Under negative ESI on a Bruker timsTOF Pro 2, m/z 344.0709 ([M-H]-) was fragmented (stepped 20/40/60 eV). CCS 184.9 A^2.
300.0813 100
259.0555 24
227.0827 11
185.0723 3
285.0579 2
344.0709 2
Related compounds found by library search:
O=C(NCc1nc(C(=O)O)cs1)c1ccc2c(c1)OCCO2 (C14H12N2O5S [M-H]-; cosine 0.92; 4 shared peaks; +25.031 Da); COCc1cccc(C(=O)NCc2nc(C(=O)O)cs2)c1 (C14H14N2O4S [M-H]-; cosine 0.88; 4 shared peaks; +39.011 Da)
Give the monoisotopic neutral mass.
345.0783
State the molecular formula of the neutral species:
C16H15N3O4S
Known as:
2-{[(1-methyl-2-oxo-1,2,3,4-tetrahydroquinolin-6-yl)formamido]methyl}-1,3-thiazole-4-carboxylic acid
Compound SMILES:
CN1C(=O)CCc2cc(C(=O)NCc3nc(C(=O)O)cs3)ccc21
